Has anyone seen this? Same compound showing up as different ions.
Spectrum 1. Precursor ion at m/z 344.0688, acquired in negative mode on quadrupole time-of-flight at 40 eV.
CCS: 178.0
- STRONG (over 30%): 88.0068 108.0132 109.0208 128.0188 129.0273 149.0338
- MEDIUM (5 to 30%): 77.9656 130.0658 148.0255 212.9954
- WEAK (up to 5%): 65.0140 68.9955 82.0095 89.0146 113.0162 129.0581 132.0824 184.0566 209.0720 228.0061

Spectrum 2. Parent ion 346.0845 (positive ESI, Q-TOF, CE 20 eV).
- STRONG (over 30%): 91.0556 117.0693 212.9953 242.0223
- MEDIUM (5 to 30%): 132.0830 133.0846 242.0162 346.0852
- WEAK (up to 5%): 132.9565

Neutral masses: 345.0761 from 344.0688 as [M-H]-; 345.0772 from 346.0845 as [M+H]+.
FORMULA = C14H14F3N3O2S
FRAGMENTS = from the [M+H]+ precursor, 212.9953 C5H4F3N2O2S+; 117.0693 C9H9+
SMILES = c12ccccc1CC2CNS(=O)(=O)c1cnn(CC(F)(F)F)c1
NAME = N-({bicyclo[4.2.0]octa-1,3,5-trien-7-yl}methyl)-1-(2,2,2-trifluoroethyl)-1H-pyrazole-4-sulfonamide
